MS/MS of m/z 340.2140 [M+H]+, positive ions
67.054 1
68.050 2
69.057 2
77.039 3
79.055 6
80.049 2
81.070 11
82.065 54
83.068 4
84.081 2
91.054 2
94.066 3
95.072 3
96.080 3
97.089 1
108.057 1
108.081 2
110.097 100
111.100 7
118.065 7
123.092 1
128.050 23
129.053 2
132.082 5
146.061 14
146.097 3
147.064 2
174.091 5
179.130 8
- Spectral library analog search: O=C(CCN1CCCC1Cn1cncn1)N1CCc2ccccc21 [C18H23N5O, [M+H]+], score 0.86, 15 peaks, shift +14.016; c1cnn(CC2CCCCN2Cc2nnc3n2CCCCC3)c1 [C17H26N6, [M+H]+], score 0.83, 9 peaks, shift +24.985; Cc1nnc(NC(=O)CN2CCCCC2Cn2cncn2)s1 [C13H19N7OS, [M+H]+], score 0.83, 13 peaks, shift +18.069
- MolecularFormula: C19H25N5O
- Which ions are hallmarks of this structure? 77.039 = phenyl
- Structural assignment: O=C(CCN1CCCCC1Cn1cncn1)N1CCc2ccccc21
- Which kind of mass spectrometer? Bruker timsTOF Pro 2
- CE: 60 eV
- CCS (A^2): 182.3
